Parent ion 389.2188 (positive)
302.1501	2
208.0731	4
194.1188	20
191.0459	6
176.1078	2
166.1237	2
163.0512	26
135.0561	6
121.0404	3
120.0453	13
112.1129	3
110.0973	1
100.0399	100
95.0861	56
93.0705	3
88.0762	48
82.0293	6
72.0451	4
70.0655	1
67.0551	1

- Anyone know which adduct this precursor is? [M+H]+
- Monoisotopic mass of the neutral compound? 388.2111
- Chemical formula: C20H28N4O4
- Report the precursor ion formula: C20H29N4O4+
- Annotated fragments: 194.1188 C11H16NO2+; 191.0459 C9H7N2O3+; 163.0512 C8H7N2O2+; 135.0561 C7H7N2O+; 95.0861 C7H11+; 88.0762 C4H10NO+; 82.0293 C4H4NO+; 72.0451 C3H6NO+
- what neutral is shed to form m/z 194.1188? C9H13N3O2
- Assigned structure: O=C(CCc1nc(-c2ccco2)no1)NCC1(N2CCOCC2)CCCCC1
- Which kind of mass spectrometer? Bruker timsTOF Pro 2
- CE: 40 eV
- Collision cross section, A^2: 184.1
